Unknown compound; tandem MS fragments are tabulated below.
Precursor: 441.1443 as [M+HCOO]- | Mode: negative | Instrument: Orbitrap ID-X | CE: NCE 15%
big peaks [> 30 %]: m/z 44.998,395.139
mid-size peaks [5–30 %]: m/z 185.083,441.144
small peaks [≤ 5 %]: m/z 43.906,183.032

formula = C20H21ClN6O
groups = urea; benzene ring; pyrazole; aryl chloride
smiles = O=C(NCCn1nc(-c2cnccn2)cc1C1CC1)NCc1ccc(Cl)cc1
